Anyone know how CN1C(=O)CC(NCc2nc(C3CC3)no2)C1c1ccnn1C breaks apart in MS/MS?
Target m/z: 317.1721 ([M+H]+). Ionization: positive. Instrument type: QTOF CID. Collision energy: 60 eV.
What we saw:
strong (>30%): 95.061 119.061 121.077 133.072 134.073
medium (5-30%): 148.087 92.051 107.061 94.066 80.051 147.080 109.077 105.045 132.056 118.053 82.030
Collision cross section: 174.8
